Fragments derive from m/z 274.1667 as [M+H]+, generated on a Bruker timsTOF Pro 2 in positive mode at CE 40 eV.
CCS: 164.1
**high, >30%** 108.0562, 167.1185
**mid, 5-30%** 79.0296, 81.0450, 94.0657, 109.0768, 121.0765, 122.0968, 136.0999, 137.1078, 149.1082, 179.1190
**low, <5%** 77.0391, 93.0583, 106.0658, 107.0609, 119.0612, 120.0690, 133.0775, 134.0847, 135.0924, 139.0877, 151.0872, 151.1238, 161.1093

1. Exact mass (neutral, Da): 273.1590
2. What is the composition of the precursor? C14H20N5O+
3. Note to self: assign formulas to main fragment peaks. 167.1185 C9H15N2O+, 149.1082 C9H13N2+, 108.0562 C5H6N3+
4. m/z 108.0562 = C5H6N3+
5. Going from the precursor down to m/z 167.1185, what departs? C5H5N3
6. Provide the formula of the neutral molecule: C14H19N5O
7. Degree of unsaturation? 8
8. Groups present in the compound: pyrazole
9. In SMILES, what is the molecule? CCn1cc(C2OCCC2CNc2cnccn2)cn1
10. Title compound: rac-N-{[(2R,3S)-2-(1-ethyl-1H-pyrazol-4-yl)oxolan-3-yl]methyl}pyrazin-2-amine
